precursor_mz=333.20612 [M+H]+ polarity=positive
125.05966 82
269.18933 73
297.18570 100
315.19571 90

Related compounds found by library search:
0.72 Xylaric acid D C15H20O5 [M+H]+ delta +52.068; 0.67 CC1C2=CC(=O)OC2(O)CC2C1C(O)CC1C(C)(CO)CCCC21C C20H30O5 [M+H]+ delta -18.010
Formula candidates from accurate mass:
C20H28O4 (+0.3 ppm), C11H22F2N10 (-2.6 ppm), C13H25F5N4 (-3.3 ppm), C14H29N4O3P (+3.4 ppm), C13H25FN6O3 (+4.9 ppm); 13 CHNOPSFCl formulas within 5 ppm
Formula:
C20H28O4
Main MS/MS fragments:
315.19571 C20H27O3+, 297.18570 C20H25O2+, 269.18933 C19H25O+, 125.05966 C7H9O2+
Substructures:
carboxylic acid; alcohol; furan
SMILES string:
CC1CC(O)C2(C)C(C(=O)O)=CCCC2C1(C)CCc1ccoc1
Identify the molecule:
5-[2-(FURAN-3-YL)ETHYL]-8-HYDROXY-5,6,8A-TRIMETHYL-3,4,4A,6,7,8-HEXAHYDRONAPHTHALENE-1-CARBOXYLIC ACID
List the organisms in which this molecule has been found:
Duranta erecta, Dodonaea viscosa
Instrument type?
Orbitrap ID-X
Collision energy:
NCE 20%
